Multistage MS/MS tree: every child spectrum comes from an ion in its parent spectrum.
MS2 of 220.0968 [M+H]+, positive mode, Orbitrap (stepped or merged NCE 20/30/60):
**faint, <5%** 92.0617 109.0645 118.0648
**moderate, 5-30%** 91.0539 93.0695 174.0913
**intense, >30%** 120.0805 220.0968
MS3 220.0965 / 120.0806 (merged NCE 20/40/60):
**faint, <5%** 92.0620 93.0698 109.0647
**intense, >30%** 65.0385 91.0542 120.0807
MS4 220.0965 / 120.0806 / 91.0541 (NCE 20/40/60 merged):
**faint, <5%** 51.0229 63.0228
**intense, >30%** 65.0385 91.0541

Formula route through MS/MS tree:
C12H14NO3+, minus C4H4O3 gives C8H10N+, minus CH3N gives C7H7+
Formula: C12H13NO3
Smiles: N1(c2ccccc2C)CC(C(=O)O)CC1=O
